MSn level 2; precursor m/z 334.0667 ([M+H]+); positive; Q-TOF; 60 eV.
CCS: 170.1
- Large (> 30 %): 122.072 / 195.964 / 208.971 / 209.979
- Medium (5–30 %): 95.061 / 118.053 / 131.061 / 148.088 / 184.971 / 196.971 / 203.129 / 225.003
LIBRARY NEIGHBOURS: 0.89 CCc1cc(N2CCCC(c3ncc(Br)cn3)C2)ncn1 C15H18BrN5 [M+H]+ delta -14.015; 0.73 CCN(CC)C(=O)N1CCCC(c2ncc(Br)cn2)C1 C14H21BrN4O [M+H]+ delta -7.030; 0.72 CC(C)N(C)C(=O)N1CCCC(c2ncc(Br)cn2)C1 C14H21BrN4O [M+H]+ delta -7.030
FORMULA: C14H16BrN5
FRAGMENTS: 225.003 C9H10BrN2+; 209.979 C8H7BrN2+; 208.971 C8H6BrN2+; 196.971 C7H6BrN2+; 195.964 C7H5BrN2+; 184.971 C6H6BrN2+; 122.072 C6H8N3+; 118.053 C7H6N2+
SMILES: Cc1cc(N2CCCC(c3ncc(Br)cn3)C2)ncn1
